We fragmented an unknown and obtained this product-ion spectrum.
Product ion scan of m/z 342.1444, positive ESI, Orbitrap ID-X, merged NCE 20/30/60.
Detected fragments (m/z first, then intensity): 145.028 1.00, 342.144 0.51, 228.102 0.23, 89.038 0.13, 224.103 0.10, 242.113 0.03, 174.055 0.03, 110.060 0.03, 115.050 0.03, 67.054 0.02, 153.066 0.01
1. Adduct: [M+H]+
2. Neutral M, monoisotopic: 341.1376
3. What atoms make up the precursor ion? C18H20N3O4+
4. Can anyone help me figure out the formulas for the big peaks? 228.102 C14H14NO2+, 145.028 C9H5O2+, 89.038 C7H5+
5. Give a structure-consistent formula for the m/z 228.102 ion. C14H14NO2+
6. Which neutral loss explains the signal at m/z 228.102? C4H6N2O2
7. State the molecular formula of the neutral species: C18H19N3O4
8. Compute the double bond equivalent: 11
9. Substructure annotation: amide; imide; urea; benzene ring; piperidine; furan
10. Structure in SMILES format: CN1C(=O)CN(C2CCN(C(=O)c3cc4ccccc4o3)CC2)C1=O
